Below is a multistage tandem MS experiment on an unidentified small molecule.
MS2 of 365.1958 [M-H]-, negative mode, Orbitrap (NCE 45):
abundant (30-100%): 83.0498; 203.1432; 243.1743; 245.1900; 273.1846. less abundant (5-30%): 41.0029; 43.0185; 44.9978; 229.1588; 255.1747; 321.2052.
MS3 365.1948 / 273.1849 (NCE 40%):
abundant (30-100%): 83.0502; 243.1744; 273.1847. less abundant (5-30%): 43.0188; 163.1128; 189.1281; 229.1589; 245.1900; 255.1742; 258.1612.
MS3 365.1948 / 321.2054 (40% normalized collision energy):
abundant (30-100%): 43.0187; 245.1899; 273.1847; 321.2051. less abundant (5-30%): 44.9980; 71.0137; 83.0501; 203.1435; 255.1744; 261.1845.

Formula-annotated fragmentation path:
C20H29O6-, minus C2H4O4 gives C18H25O2-
C20H29O6-, minus CO2 gives C19H29O4-
Give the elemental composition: C20H30O6. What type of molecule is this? Furanones. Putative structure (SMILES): CC1CCC2(C)C(CC(O)C(O)C23CO3)C1(C)CCC1=CC(O)OC1=O. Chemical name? challenge-230.
